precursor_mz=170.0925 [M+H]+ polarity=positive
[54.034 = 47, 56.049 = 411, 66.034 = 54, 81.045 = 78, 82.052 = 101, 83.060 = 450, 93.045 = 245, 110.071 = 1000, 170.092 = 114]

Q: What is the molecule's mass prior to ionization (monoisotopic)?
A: 169.0851
Q: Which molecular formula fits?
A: C7H11N3O2
Q: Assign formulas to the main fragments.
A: 110.071 C5H8N3+; 83.060 C4H7N2+; 56.049 C3H6N+
Q: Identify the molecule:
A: Histidine methyl ester
Q: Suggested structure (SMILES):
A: COC(=O)C(N)Cc1cnc[nH]1
Q: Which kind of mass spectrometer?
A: Orbitrap ID-X, MSn scans merged into one pseudo-MS2
Q: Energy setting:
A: NCE 20/30/40/60 merged
